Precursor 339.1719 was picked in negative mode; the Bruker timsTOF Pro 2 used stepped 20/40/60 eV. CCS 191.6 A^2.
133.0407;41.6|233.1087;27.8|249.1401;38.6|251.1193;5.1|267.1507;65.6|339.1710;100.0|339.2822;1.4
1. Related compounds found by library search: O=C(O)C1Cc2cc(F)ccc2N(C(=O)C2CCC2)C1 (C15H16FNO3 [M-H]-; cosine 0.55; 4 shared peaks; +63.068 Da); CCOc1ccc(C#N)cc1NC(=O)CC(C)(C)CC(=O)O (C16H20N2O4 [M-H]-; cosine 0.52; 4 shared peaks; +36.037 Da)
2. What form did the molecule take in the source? [M-H]-
3. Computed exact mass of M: 340.1787
4. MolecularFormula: C20H24N2O3
5. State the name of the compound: 4-tert-butyl-N-[2-(2-methoxyacetamido)phenyl]benzamide
6. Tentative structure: COCC(=O)Nc1ccccc1NC(=O)c1ccc(C(C)(C)C)cc1
